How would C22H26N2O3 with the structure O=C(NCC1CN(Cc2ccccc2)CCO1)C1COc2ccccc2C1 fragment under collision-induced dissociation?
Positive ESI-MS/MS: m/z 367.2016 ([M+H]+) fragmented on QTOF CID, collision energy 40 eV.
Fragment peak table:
- 91.055: 1.00 (C7H7+)
- 98.061: 0.05 (C5H8NO+)
- 100.076: 0.09 (C5H10NO+)
- 105.070: 0.03 (C8H9+)
- 117.103: 0.03 (C5H13N2O+)
- 133.065: 0.07 (C9H9O+)
- 190.123: 0.10 (C12H16NO+)
- 207.150: 0.03 (C12H19N2O+)
- 223.112: 0.05
- 367.202: 0.02 (C22H27N2O3+)
CCS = 183.1
